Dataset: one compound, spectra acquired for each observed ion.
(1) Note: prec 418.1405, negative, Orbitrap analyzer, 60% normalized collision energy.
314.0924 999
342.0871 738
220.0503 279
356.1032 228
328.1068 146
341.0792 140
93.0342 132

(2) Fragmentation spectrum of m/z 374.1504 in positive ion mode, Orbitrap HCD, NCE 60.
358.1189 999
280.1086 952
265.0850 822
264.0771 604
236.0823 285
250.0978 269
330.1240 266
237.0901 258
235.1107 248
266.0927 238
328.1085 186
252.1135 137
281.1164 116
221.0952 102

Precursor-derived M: 373.1423 from 418.1405 as [M+HCOO]-; 373.1431 from 374.1504 as [M+H]+.
Formula: C22H19N3O3
Fragments: from the [M+HCOO]- precursor, 356.1032 C21H14N3O3-; 342.0871 C20H12N3O3-; 314.0924 C19H12N3O2-; 93.0342 C6H5O-
Smiles: COc1cc2ncnc(Nc3ccc(Oc4ccccc4)cc3)c2cc1OC
